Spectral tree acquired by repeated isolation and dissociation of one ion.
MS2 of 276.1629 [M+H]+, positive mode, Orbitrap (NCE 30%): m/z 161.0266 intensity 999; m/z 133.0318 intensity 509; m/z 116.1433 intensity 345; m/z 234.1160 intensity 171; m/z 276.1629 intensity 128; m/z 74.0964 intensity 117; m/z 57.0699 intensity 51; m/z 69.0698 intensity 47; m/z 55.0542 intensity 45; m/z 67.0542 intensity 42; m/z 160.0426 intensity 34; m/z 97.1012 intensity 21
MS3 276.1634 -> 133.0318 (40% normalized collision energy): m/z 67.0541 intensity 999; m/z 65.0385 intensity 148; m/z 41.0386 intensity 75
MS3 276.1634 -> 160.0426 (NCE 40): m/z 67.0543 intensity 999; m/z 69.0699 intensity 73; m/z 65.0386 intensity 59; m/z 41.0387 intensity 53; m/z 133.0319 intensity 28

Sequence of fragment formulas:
C13H26NO3S+ -(C8H17NO)-> C5H9O2S+
C13H26NO3S+ -(C7H16O)-> C6H10NO2S+
FORMULA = C13H25NO3S
SMILES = CC(C)CN(C(=O)C1CCS(=O)(=O)CC1)C(C)C
